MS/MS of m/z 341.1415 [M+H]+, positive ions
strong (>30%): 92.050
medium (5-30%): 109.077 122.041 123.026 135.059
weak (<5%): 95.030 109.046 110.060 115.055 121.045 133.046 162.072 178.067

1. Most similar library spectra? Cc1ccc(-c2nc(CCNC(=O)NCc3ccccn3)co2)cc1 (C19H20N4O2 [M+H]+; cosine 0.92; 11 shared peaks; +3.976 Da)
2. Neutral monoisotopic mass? 340.1336
3. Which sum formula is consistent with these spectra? C18H17FN4O2
4. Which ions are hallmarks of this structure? 109.046 = fluorobenzyl
5. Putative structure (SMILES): O=C(NCCc1coc(-c2ccc(F)cc2)n1)NCc1ccccn1
6. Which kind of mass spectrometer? Bruker timsTOF Pro 2
7. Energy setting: 60 eV
8. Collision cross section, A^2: 175.2
